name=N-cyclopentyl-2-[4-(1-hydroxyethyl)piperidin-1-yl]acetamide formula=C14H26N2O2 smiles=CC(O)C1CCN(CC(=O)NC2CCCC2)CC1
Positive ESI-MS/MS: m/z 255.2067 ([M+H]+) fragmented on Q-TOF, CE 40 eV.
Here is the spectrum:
(81.071,5)
(82.066,2)
(95.074,3)
(95.086,3)
(96.082,5)
(97.066,14)
(109.089,4)
(111.081,3)
(122.097,3)
(124.113,43)
(140.108,8)
(142.123,100)
Ion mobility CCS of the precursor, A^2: 167.3
